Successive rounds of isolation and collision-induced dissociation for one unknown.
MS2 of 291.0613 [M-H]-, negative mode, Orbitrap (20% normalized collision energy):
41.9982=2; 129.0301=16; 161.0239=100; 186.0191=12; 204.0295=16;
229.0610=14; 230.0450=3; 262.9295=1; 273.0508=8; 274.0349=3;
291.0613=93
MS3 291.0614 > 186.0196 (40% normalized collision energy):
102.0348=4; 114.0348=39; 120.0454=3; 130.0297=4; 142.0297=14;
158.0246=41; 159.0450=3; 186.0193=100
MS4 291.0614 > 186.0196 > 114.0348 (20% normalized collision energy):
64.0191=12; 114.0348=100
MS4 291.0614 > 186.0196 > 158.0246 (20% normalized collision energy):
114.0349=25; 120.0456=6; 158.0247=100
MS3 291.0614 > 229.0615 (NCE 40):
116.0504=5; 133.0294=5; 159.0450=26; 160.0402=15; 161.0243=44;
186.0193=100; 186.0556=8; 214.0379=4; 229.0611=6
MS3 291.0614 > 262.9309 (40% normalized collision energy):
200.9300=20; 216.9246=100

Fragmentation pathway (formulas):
C13H11N2O6- -(C3H7NO3)-> C10H4NO3- -(CO)-> C9H4NO2-
C13H11N2O6- -(CH2O3)-> C12H9N2O3-
1. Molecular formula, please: C13H12N2O6
2. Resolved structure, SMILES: NC(CNC(=O)c1cc2ccc(O)cc2oc1=O)C(=O)O
3. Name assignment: HADA
